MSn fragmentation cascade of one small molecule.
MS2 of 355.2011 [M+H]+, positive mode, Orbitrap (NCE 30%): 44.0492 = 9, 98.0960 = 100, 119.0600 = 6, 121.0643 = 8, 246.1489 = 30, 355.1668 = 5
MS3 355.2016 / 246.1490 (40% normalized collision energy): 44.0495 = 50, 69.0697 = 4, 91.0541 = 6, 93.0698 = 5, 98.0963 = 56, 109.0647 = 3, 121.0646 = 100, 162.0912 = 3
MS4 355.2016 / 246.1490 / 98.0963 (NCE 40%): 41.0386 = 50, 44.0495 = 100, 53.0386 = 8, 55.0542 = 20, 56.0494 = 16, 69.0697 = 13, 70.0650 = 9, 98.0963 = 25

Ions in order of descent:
C21H27N2O3+, minus C6H7NO gives C15H20NO2+, minus C9H8O2 gives C6H12N+
formula	C21H26N2O3
smiles	COc1ccccc1CC(=O)N1CCCC(COc2cccc(C)n2)C1
